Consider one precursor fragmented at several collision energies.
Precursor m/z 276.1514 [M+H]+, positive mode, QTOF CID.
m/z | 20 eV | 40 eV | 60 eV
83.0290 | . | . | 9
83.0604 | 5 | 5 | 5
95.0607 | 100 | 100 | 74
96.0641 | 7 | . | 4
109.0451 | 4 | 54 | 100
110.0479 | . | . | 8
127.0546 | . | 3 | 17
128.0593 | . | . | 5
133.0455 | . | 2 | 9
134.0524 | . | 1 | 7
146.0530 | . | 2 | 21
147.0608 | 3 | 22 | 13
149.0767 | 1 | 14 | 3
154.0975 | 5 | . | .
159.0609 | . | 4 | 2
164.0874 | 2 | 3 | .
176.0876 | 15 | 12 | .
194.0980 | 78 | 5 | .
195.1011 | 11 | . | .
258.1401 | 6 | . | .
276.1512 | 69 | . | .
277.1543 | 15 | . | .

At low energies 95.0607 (C5H7N2+) dominates the spectrum; 109.0451 (C7H6F+) does so at high energies.
formula: C15H18FN3O
smiles: Cn1ccnc1CN1CC(O)CC1c1ccc(F)cc1
